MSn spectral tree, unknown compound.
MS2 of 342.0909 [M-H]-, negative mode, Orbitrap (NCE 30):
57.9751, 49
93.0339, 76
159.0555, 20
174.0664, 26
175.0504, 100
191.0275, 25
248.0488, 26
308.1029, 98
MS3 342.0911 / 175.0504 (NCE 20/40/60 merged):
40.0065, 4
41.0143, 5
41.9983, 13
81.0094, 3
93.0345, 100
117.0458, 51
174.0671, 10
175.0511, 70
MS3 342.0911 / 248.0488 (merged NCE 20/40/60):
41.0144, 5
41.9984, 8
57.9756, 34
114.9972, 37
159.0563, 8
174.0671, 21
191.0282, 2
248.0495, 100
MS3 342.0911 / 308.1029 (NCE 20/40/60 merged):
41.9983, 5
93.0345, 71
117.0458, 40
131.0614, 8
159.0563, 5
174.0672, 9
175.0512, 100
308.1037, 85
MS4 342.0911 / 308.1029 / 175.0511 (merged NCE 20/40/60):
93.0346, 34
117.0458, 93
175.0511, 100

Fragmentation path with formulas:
C17H16N3O3S-, minus C6H6O gives C11H10N3O2S-
C17H16N3O3S-, minus H2S gives C17H14N3O3-
1. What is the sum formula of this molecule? C17H17N3O3S
2. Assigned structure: c1cc(C)ccc1C(=O)NNC(=S)NC(=O)COc1ccccc1
